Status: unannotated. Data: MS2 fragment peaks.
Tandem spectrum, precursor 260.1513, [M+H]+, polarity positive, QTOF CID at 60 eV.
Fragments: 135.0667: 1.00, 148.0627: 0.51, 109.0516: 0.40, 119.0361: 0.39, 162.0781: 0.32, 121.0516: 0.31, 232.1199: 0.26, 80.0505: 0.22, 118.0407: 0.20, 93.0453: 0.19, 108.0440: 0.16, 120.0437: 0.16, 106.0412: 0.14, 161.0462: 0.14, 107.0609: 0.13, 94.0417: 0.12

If [M+H]+ is correct, the neutral compound is 260.1513 - 1.0073 = 259.1440 Da.
How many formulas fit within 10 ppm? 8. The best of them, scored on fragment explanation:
C10H18FN5O2 -1.7 ppm, 35%
C13H17N5O +2.8 ppm, 100%
C11H22N3O2P -3.6 ppm, 17%
C12H21NO5 +7.9 ppm, 16%
Note: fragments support C13H17N5O best. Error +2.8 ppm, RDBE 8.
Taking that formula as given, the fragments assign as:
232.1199 C11H14N5O+, loss of ethylene (C2H4)
162.0781 C7H8N5+, loss of C6H10O
161.0462 C7H5N4O+, loss of C6H13N
148.0627 C6H6N5+, loss of C7H12O
121.0516 C5H5N4+, loss of C8H13NO
119.0361 C5H3N4+, loss of C8H15NO
80.0505 C5H6N+, loss of C8H12N4O
Record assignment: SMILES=c1nc(N2CCOC(C3CCC3)C2)c2cn[nH]c2n1; formula=C13H17N5O
